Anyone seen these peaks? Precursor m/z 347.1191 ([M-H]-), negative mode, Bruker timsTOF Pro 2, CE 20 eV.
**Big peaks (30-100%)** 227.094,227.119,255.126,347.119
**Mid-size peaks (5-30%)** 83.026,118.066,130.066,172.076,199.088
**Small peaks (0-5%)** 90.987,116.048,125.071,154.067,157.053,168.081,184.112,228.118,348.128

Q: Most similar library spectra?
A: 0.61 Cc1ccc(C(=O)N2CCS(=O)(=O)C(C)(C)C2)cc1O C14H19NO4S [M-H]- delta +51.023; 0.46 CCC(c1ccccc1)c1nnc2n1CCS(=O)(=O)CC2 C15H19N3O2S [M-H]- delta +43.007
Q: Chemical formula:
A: C16H20N4O3S
Q: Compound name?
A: 2,2-dimethyl-4-[2-(4-phenyl-1H-1,2,3-triazol-1-yl)acetyl]-1lambda6-thiomorpholine-1,1-dione
Q: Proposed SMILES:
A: CC1(C)CN(C(=O)Cn2cc(-c3ccccc3)nn2)CCS1(=O)=O
